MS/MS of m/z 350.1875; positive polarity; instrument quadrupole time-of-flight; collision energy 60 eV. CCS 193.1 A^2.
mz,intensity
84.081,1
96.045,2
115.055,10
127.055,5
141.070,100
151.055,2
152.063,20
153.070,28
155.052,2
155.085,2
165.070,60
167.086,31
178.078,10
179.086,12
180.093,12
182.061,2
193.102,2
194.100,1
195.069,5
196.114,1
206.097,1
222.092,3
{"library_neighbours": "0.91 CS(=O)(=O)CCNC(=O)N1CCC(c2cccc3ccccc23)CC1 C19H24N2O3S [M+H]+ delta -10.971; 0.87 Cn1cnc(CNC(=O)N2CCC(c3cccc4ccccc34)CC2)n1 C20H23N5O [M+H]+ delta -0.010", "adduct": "[M+H]+", "formula": "C21H23N3O2", "fragments": "180.093 C14H12+; 179.086 C14H11+; 178.078 C14H10+; 167.086 C13H11+; 165.070 C13H9+; 153.070 C12H9+; 152.063 C12H8+; 141.070 C11H9+", "smiles": "Cc1cc(CNC(=O)N2CCC(c3cccc4ccccc34)CC2)no1"}
